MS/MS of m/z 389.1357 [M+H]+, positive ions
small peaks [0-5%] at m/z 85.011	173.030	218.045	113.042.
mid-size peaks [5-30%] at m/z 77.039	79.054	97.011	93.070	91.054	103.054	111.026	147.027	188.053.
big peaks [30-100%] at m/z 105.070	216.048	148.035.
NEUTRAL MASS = 388.1279
CANDIDATE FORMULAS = C20H24N2O2S2 (+1.3 ppm), C15H25ClF3N2O2P (-2.6 ppm), C11H24N4O9S (+5.2 ppm), C16H20N8S2 (+8.2 ppm), C17H25F5S2 (-8.7 ppm); 147 CHNOPSFCl formulas within 10 ppm
FORMULA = C20H24N2O2S2
FRAGMENTS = 216.048 C12H10NOS+, 105.070 C8H9+, 103.054 C8H7+, 97.011 C5H5S+, 93.070 C7H9+, 91.054 C7H7+, 79.054 C6H7+, 77.039 C6H5+
SMILES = c1cc(C)ccc1Cc1nc(C(=O)NC2CCOC3(CCSC3)C2)cs1
INSTRUMENT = Bruker timsTOF Pro 2
COLLISION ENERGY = 60 eV
CCS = 202.3
